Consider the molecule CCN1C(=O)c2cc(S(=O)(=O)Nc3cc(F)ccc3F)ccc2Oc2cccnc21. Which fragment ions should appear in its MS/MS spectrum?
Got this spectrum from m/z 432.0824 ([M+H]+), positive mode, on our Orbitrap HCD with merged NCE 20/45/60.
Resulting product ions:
# m/z	Intensity	assignment
129.038	5
184.063	7
196.063	8
197.047	6	C12H7NO2+
211.050	26	C12H7N2O2+
211.086	6	C13H11N2O+
212.058	34	C12H8N2O2+
212.094	13	C13H12N2O+
239.082	13	C14H11N2O2+
240.089	87	C14H12N2O2+
244.048	8
257.092	5
272.079	20
303.044	8	C14H11N2O4S+
321.054	8
432.082	100	C20H16F2N3O4S+
